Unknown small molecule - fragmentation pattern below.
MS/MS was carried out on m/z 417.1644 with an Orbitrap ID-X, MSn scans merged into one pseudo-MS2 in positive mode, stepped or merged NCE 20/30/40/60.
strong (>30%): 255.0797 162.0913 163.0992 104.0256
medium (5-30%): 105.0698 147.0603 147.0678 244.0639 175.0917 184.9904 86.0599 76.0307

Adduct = [M+H-H2O]+
Neutral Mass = 434.1676
Formula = C22H27FN2O4S
Groups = amide; alcohol; sulfonamide; benzene ring; piperidine; aryl fluoride
Smiles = CCN(C)C(=O)c1cccc(S(=O)(=O)N2CCC(O)(Cc3ccccc3F)CC2)c1
